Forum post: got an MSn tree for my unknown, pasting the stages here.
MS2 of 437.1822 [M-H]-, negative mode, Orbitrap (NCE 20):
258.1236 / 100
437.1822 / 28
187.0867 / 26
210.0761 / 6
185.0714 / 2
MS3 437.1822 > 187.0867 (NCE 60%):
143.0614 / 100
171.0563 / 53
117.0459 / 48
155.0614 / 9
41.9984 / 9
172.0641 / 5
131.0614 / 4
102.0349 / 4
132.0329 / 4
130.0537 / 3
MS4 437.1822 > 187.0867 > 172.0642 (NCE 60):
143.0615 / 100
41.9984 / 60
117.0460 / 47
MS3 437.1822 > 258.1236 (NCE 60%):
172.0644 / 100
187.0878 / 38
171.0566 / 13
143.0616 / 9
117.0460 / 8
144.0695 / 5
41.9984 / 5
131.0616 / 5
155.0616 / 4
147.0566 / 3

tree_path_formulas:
C23H25N4O5- -(C12H14N2O4)-> C11H11N2O- -(CH3)-> C10H8N2O-
C23H25N4O5- -(C9H9NO3)-> C14H16N3O2-
FORMULA	C23H26N4O5
SMILES	CCNC(=O)CCc1nc2ccccc2n(CC(=O)Nc2cc(OC)cc(OC)c2)c1=O
NAME	3-(4-{[(3,5-DIMETHOXYPHENYL)CARBAMOYL]METHYL}-3-OXO-3,4-DIHYDROQUINOXALIN-2-YL)-N-ETHYLPROPANAMIDE
